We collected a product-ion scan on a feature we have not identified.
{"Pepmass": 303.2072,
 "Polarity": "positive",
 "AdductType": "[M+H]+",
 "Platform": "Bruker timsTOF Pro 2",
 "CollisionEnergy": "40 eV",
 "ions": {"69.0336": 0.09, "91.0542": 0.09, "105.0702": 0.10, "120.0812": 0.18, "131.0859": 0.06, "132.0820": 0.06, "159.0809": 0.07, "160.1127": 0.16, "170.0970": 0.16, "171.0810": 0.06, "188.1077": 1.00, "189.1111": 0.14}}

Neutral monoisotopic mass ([M+H]+): 303.2072 - 1.0073 = 302.1999 Da
We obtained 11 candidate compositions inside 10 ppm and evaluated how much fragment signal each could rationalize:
C18H26N2O2 +1.6 ppm, 90%
C8H24F2N8O2 +3.0 ppm, 59%
C13H27ClN6 +4.5 ppm, 49%
C11H23FN8O +6.7 ppm, 80%
The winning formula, C18H26N2O2, shows a +1.6 ppm deviation and RDBE 7.
Peak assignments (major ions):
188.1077 C12H14NO+, loss of C6H13NO
170.0970 C12H12N+, loss of C6H15NO2
160.1127 C11H14N+, loss of C7H13NO2
120.0812 C8H10N+, loss of C10H17NO2
105.0702 C8H9+, loss of C10H18N2O2
91.0542 C7H7+, loss of C11H20N2O2; benzyl/tropylium
69.0336 C4H5O+, loss of C14H22N2O
Bond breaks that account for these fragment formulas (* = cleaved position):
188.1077 *C(CN1CCCC1=O)c1ccccc1
105.0702 *CC(*)c1ccccc1
91.0542 *C(*)c1ccccc1
69.0336 *CCCC(*)=O
Everything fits O=C1CCCN1CC(NCC1CCCCO1)c1ccccc1, a C18H26N2O2 molecule.
